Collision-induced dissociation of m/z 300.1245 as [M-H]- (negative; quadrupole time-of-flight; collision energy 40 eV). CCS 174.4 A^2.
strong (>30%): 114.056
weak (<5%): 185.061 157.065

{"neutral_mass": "301.1314", "precursor_ion": "C17H18NO4-", "fragments": "114.056 C5H8NO2-", "formula": "C17H19NO4", "rdbe": "9", "groups": "carboxylic acid, amide, benzene ring, pyrrolidine, furan", "smiles": "CCc1oc2ccccc2c1CC(=O)N1CCCC1C(=O)O", "name": "1-[2-(2-ethyl-1-benzofuran-3-yl)acetyl]pyrrolidine-2-carboxylic acid"}
